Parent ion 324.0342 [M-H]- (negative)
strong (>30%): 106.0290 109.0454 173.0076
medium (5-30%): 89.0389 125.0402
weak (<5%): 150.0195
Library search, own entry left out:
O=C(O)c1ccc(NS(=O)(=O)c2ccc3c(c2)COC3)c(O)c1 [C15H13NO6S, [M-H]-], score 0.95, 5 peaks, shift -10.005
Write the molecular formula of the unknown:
C14H12FNO5S
Best-matching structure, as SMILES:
Cc1cc(F)cc(S(=O)(=O)Nc2ccc(C(=O)O)cc2O)c1
Which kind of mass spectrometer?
Bruker timsTOF Pro 2
Collision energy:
40 eV
CCS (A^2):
178.9
